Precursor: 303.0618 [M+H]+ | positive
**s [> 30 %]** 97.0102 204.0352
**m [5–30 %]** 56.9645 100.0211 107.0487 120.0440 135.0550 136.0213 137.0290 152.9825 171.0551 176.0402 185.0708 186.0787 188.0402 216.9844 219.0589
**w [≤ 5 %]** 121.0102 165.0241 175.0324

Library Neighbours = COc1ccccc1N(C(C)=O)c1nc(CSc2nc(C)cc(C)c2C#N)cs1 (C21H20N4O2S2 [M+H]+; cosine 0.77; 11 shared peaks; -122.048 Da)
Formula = C15H14N2OS2
Fragments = 219.0589 C11H11N2OS+; 204.0352 C10H8N2OS+; 188.0402 C10H8N2S+; 176.0402 C9H8N2S+; 120.0440 C7H6NO+; 107.0487 C7H7O+; 100.0211 C4H6NS+; 97.0102 C5H5S+
Rdbe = 10
Groups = methoxy, aniline nitrogen, benzene ring, thiophene, thiazole
Smiles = COc1ccccc1Nc1nc(Cc2ccsc2)cs1
Instrument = Orbitrap ID-X
Collision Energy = NCE 60%
